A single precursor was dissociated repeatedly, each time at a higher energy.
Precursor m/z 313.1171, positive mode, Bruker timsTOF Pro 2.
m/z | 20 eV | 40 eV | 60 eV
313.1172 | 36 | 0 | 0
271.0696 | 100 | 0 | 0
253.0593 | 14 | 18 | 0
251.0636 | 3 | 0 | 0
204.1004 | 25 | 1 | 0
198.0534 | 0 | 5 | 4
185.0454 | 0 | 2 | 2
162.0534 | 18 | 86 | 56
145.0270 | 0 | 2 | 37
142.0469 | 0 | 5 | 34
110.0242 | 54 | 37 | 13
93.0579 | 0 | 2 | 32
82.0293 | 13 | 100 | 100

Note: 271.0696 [C12H10F3N2O2+] is the top peak at low CE, replaced by 82.0293 [C4H4NO+] once the energy is high.
{"adduct": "[M+H]+", "fragments": "271.0696 C12H10F3N2O2+, 253.0593 C12H8F3N2O+, 204.1004 C10H13F3N+, 162.0534 C7H7F3N+, 145.0270 C7H4F3+, 110.0242 C5H4NO2+, 82.0293 C4H4NO+", "formula": "C15H15F3N2O2", "smiles": "CC(C)N(C(=O)Cc1ccon1)c1cccc(C(F)(F)F)c1", "name": "2-(1,2-oxazol-3-yl)-N-(propan-2-yl)-N-[3-(trifluoromethyl)phenyl]acetamide"}
